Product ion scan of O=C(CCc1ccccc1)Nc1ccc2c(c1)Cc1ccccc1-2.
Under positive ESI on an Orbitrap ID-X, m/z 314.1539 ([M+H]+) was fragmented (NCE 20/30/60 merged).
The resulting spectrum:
79.0539 ... 0.03 (C6H7+)
91.0539 ... 0.31 (C7H7+)
103.0538 ... 0.02 (C8H7+)
105.0696 ... 0.62 (C8H9+)
133.0648 ... 0.02 (C9H9O+)
165.0696 ... 0.21 (C13H9+)
167.0727 ... 0.05 (C12H9N+)
179.0853 ... 0.06
180.0805 ... 0.09 (C13H10N+)
181.0883 ... 0.08 (C13H11N+)
182.0963 ... 0.84 (C13H12N+)
314.1537 ... 1.00 (C22H20NO+)
